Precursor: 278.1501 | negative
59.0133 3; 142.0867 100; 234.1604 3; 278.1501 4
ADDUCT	[M-H]-
NEUTRAL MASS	279.1583
CANDIDATE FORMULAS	C9H22ClN7O (-0.2 ppm), C8H22N7O2P (+0.4 ppm), C14H24ClF2N (+3.0 ppm), C14H21N3O3 (-3.3 ppm); 5 CHNOPSFCl formulas within 5 ppm
FORMULA	C14H21N3O3
PRECURSOR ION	C14H20N3O3-
FRAGMENTS	142.0867 C7H12NO2-; 59.0133 C2H3O2-
DIAGNOSTIC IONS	59.0133 = acetate or sugar cross-ring ion
SMILES	Cc1n[nH]c(C)c1CC(=O)N1CCCCC1CC(=O)O
INSTRUMENT	Orbitrap ID-X
COLLISION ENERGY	stepped or merged NCE 20/30/60
